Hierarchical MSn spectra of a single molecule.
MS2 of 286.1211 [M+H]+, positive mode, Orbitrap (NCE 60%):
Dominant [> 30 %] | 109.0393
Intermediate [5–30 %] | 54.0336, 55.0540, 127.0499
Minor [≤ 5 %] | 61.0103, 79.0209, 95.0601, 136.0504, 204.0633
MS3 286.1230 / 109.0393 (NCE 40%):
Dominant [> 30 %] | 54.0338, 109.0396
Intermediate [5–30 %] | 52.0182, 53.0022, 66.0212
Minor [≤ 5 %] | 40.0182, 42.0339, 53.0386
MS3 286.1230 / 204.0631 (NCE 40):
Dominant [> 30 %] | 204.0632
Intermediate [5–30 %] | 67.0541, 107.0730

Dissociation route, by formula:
C12H20N3O3S+, minus C7H15NO2S gives C5H5N2O+
1. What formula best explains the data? C12H19N3O3S
2. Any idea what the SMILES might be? CCCN(C(=O)c1ccnn1C)C1CCS(=O)(=O)C1
3. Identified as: N-(1,1-dioxo-1lambda6-thiolan-3-yl)-1-methyl-N-propyl-1H-pyrazole-5-carboxamide
